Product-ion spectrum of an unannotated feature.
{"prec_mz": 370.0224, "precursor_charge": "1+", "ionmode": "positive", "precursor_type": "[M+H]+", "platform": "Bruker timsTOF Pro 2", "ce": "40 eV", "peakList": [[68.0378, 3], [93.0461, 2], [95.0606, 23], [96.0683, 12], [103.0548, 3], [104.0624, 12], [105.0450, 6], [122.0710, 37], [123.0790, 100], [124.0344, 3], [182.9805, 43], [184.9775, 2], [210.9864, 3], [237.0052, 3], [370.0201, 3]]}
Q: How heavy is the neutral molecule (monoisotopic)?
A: 369.0147
Q: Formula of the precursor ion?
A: C14H17BrN3O2S+
Q: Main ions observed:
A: 182.9805 C8H8Br+; 122.0710 C6H8N3+; 105.0450 C6H5N2+; 104.0624 C8H8+; 96.0683 C5H8N2+; 95.0606 C5H7N2+
Q: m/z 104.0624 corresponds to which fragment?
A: C8H8+
Q: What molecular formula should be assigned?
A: C14H16BrN3O2S
Q: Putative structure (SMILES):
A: c1c(C)c(Br)cc(C)c1S(=O)(=O)N1CCCc2n[nH]cc21
